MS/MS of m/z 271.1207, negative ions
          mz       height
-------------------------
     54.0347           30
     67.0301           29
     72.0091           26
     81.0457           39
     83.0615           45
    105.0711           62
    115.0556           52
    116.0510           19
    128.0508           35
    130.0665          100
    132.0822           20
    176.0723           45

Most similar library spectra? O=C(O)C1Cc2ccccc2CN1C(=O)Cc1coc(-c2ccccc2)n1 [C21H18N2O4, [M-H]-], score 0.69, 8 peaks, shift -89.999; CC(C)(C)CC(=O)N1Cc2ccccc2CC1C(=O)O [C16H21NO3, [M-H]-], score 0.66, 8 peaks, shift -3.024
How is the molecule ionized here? [M-H]-
What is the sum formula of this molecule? C14H16N4O2
Precursor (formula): C14H15N4O2-
Which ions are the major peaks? 130.0665 C9H8N-, 115.0556 C9H7-, 105.0711 C8H9-
What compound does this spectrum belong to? 2-[(1-methyl-1H-1,2,3-triazol-4-yl)methyl]-1,2,3,4-tetrahydroisoquinoline-3-carboxylic acid
Identify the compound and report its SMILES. Cn1cc(CN2Cc3ccccc3CC2C(=O)O)nn1
MS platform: Orbitrap ID-X
Collision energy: NCE 60%
